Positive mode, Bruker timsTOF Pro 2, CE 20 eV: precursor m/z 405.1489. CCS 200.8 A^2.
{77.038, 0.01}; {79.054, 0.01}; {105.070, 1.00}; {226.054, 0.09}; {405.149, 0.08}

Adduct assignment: [M+H]+. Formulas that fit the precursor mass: C20H30ClFOS2 (+1.4 ppm), C20H24N2O5S (+2.6 ppm), C25H24O3S (-7.4 ppm); 162 CHNOPSFCl formulas within 10 ppm. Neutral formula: C20H24N2O5S. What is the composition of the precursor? C20H25N2O5S+. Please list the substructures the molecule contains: carboxylic acid; amide; sulfonamide; benzene ring. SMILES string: CCS(=O)(=O)NCc1ccc(C(=O)N(CC(=O)O)Cc2ccc(C)cc2)cc1.
